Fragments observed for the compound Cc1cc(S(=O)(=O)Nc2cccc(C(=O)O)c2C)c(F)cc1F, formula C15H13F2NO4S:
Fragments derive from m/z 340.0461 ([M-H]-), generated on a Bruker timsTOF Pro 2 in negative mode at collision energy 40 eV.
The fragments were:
moz = { 127.036, 206.009, 190.999, 107.031, 126.028, 186.003, 105.059, 106.066, 212.088 };
h = { 1.00, 0.34, 0.23, 0.19, 0.12, 0.10, 0.05, 0.04, 0.03 };
